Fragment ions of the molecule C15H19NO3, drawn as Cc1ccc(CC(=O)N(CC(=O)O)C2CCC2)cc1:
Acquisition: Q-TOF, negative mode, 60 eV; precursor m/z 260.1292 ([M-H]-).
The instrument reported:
100.0411 [36] = C4H6NO2-
128.0694 [22]
130.0422 [52] = C9H6O-
131.0506 [100] = C9H7O-
CCS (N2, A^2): 169.1
